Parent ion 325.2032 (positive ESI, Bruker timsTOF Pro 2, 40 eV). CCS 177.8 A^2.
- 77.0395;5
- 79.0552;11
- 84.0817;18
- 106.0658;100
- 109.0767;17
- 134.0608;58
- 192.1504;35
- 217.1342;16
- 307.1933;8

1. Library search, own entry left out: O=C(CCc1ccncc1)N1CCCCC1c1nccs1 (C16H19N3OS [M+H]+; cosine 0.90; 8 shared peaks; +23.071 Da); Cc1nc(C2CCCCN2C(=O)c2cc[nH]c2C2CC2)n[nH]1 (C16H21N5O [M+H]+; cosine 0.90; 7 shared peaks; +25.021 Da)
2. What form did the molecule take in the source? [M+H]+
3. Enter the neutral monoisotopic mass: 324.1950
4. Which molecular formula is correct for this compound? C19H24N4O
5. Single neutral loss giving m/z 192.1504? C8H7NO
6. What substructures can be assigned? amide; pyridine; pyrrolidine
7. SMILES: Cc1cccc(NCC2CCCN2C(=O)c2cc[nH]c2C2CC2)n1
